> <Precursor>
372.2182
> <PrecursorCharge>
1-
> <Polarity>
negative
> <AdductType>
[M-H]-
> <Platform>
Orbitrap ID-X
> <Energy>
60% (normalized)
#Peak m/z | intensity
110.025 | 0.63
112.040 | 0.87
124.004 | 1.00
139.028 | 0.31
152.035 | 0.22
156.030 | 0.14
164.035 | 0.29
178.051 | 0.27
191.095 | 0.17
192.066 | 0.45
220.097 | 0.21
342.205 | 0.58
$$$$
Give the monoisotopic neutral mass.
373.2253
What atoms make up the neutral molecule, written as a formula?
C22H31NO4
Major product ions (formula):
124.004 C5H2NO3-, 112.040 C5H6NO2-, 110.025 C5H4NO2-
Ontology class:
Pyrrolidines
Name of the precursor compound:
Equisetin
Top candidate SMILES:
CC=CC1C=CC2CC(C)CCC2C1(C)C(O)=C1C(=O)C(CO)N(C)C1=O
List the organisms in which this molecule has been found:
Gibberella intricans, Gibberella gordonii and others
